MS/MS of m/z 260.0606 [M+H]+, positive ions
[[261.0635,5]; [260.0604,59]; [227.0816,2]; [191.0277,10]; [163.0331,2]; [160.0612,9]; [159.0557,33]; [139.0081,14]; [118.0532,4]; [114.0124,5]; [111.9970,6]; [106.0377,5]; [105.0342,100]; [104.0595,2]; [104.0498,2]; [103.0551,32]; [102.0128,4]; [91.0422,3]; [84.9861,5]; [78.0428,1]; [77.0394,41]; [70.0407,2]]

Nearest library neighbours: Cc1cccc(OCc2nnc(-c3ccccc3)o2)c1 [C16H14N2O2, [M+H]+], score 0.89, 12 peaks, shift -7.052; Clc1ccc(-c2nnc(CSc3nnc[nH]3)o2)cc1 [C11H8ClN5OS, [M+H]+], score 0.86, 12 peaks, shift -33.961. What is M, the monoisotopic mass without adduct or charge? 259.0528. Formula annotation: C11H9N5OS. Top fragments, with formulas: 191.0277 C9H7N2OS+; 159.0557 C9H7N2O+; 114.0124 C3H4N3S+; 111.9970 C3H2N3S+; 77.0394 C6H5+. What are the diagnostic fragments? 77.0394 = phenyl. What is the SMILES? c1ccc(-c2nnc(CSc3nnc[nH]3)o2)cc1. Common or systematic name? 2-phenyl-5-[(4H-1,2,4-triazol-3-ylsulfanyl)methyl]-1,3,4-oxadiazole. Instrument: Bruker timsTOF Pro 2. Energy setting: stepped 20/40/60 eV. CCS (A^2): 156.6.
